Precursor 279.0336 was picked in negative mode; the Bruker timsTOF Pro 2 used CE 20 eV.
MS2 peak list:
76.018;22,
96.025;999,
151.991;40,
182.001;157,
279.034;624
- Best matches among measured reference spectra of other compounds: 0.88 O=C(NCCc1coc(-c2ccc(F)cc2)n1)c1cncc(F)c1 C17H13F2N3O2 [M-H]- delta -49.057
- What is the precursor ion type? [M-H]-
- Molecular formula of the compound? C13H10ClFN2O2
- Assigned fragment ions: 182.001 C8H5ClNO2-, 151.991 C7H3ClNO-, 96.025 C5H3FN-
- Degrees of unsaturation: 9
- Give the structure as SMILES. COc1cc(NC(=O)c2ccncc2F)ccc1Cl
